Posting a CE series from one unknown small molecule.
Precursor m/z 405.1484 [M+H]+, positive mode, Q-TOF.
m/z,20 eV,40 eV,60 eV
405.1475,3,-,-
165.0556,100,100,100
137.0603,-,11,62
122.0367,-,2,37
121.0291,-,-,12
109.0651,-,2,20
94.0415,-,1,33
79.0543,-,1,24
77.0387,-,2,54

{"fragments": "165.0556 C9H9O3+; 137.0603 C8H9O2+; 122.0367 C7H6O2+; 121.0291 C7H5O2+; 109.0651 C7H9O+; 94.0415 C6H6O+; 79.0543 C6H7+; 77.0387 C6H5+", "formula": "C20H24N2O5S", "smiles": "O(C)c1ccc(C(=O)N2CCN(S(=O)(=O)c3ccc(C)cc3)CC2)cc1OC", "name": "1-(3,4-dimethoxybenzoyl)-4-(4-methylbenzenesulfonyl)piperazine"}
